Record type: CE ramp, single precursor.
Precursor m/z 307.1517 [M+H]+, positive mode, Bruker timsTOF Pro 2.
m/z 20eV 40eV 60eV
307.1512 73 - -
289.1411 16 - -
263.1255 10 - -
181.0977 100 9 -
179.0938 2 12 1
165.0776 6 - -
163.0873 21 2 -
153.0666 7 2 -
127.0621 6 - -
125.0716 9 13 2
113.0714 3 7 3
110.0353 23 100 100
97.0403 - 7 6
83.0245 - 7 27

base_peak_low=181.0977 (C9H13N2O2+); base_peak_high=110.0353 (C4H4N3O+)
{"fragments": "289.1411 C13H17N6O2+; 181.0977 C9H13N2O2+; 179.0938 C8H11N4O+; 163.0873 C9H11N2O+; 125.0716 C6H9N2O+; 110.0353 C4H4N3O+; 83.0245 C3H3N2O+", "formula": "C13H18N6O3", "smiles": "CCn1cc(OC2COCC2NC(=O)c2cnn(C)n2)cn1"}
